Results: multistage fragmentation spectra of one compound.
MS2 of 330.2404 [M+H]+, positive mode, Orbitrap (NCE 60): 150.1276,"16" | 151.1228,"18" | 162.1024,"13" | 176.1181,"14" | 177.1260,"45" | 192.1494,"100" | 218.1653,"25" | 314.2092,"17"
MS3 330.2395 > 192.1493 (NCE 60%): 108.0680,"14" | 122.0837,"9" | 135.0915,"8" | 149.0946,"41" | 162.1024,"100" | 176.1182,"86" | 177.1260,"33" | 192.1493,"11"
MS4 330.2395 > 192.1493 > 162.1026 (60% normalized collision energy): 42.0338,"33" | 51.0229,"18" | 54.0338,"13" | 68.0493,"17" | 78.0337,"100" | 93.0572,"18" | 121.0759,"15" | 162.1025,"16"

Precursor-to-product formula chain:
C17H28N7+ -(C6H10N4)-> C11H18N3+ -(C2H6)-> C9H12N3+
formula	C17H27N7
smiles	Cc1nc(N2CCN(CCn3nccn3)CC2)cc(C(C)(C)C)n1
